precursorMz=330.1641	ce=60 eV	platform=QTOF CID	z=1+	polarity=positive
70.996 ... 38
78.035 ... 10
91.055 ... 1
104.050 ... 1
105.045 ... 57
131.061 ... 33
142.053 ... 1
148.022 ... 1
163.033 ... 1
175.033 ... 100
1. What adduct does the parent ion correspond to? [M+H]+
2. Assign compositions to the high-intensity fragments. 175.033 C9H7N2S+, 78.035 C5H4N+
3. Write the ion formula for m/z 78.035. C5H4N+
4. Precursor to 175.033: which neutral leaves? C9H17NO
5. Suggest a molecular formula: C18H23N3OS
6. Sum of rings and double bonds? 9
7. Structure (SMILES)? CCOC1CC2(CCN(Cc3cnc(-c4ccccn4)s3)C2)C1
8. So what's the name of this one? 2-ethoxy-6-{[2-(pyridin-2-yl)-1,3-thiazol-5-yl]methyl}-6-azaspiro[3.4]octane
